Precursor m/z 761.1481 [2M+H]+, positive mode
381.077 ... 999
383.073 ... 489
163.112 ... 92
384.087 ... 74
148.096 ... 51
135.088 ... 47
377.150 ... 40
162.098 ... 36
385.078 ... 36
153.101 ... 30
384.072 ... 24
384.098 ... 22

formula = C16H17ClN4O3S
fragments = 153.101 C8H13N2O+
groups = alcohol, nitrile, sulfonamide, benzene ring, pyrrolidine, pyrazole, aryl chloride
smiles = Cn1cc(C2CN(S(=O)(=O)c3cc(Cl)ccc3C#N)CC2CO)cn1
instrument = Bruker timsTOF Pro 2
collision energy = 20/40/60 eV combined
